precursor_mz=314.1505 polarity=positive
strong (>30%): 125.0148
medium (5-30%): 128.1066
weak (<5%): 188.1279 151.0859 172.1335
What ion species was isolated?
[M+H]+
Best-fit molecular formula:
C16H24ClNO3
Give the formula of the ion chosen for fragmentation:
C16H25ClNO3+
Molecular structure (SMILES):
CC1CN(CC(O)COCc2ccc(Cl)cc2)CC(C)O1
Instrument:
Orbitrap ID-X
Which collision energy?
NCE 45
